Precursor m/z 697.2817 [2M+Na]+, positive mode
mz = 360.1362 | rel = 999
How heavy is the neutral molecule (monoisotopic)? 337.1460
Neutral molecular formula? C16H23N3O3S
Which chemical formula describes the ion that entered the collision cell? C32H46N6NaO6S2+
Which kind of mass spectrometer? Bruker timsTOF Pro 2
Which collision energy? 20 eV
Collision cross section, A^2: 256.7
